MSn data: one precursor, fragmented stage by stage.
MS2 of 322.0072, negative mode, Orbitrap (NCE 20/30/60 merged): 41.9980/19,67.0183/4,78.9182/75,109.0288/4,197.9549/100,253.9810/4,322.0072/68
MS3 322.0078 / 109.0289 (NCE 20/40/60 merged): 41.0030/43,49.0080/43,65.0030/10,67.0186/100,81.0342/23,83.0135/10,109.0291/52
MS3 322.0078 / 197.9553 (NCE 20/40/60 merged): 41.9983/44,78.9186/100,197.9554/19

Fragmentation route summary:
C14H13BrNO3-, minus C8H8BrNO gives C6H5O2-
C14H13BrNO3-, minus C7H8O2 gives C7H5BrNO-
- Adduct: [M-H]-
- Molecular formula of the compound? C14H14BrNO3
- SMILES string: O=C(NCCC(O)c1ccoc1)c1cccc(Br)c1
